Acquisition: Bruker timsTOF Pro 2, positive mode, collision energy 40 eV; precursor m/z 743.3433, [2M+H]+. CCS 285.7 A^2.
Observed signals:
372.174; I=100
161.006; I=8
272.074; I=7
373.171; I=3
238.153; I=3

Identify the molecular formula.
C20H25N3O2S
Interpreted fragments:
372.174 C20H26N3O2S+; 161.006 C9H5OS+
Substructures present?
amide; tertiary amine; benzene ring; piperidine; piperazine; thiophene
Report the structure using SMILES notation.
CN1CCN(C(=O)C2CCN(C(=O)c3csc4ccccc34)CC2)CC1
Which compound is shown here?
1-[1-(1-benzothiophene-3-carbonyl)piperidine-4-carbonyl]-4-methylpiperazine
